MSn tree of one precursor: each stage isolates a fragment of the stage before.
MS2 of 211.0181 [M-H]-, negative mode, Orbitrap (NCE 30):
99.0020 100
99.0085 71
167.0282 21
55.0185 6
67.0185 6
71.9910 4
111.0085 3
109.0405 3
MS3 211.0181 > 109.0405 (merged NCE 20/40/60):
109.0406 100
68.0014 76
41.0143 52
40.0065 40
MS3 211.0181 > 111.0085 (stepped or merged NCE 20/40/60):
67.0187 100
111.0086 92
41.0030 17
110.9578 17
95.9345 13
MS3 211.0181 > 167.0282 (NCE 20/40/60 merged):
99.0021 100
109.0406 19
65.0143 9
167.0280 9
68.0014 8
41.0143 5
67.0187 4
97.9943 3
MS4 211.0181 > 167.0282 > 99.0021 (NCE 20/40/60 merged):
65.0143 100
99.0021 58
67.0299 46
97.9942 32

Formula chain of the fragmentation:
C8H7N2O3S- -(C3H4N2S)-> C5H3O3-
C8H7N2O3S- -(CO2)-> C7H7N2OS- -(C4H4O)-> C3H3N2S-
Formula	C8H8N2O3S
Smiles	O=C(O)C1CC(=O)N(c2nccs2)C1
Name	5-oxo-1-(1,3-thiazol-2-yl)pyrrolidine-3-carboxylic Acid
